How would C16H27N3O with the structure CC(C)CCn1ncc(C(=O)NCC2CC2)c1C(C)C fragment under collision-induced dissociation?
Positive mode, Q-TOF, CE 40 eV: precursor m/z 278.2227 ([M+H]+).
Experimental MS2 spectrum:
{"peaks": [[69.045, 11], [81.045, 3], [92.050, 3, "C6H6N+"], [95.024, 10], [109.040, 7], [109.076, 6, "C6H9N2+"], [110.060, 2], [111.092, 19, "C6H11N2+"], [112.050, 2], [119.061, 13, "C7H7N2+"], [137.071, 100, "C7H9N2O+"], [139.123, 3, "C8H15N2+"], [154.097, 9, "C7H12N3O+"], [165.103, 2, "C9H13N2O+"], [181.170, 3, "C11H21N2+"], [207.149, 6, "C12H19N2O+"], [208.145, 19, "C11H18N3O+"], [278.223, 3, "C16H28N3O+"]]}
